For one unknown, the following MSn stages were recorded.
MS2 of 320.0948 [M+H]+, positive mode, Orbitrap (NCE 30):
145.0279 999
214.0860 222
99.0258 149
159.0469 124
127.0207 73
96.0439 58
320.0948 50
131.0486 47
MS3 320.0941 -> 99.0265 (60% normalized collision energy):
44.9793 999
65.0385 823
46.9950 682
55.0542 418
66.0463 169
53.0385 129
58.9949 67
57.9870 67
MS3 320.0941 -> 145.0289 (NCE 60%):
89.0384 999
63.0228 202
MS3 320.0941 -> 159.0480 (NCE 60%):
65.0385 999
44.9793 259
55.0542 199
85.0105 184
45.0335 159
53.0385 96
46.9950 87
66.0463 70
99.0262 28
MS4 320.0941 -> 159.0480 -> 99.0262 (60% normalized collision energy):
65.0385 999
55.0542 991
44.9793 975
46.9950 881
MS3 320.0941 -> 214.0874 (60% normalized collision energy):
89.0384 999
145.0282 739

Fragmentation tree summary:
C16H18NO4S+ -(C11H11NO4)-> C5H7S+
C16H18NO4S+ -(C7H13NO2S)-> C9H5O2+
C16H18NO4S+ -(C9H7NO2)-> C7H11O2S+ -(C2H4O2)-> C5H7S+
C16H18NO4S+ -(C3H6O2S)-> C13H12NO2+
1. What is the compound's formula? C16H17NO4S
2. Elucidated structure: COC(=O)CSC1CCN(C(=O)c2cc3ccccc3o2)C1
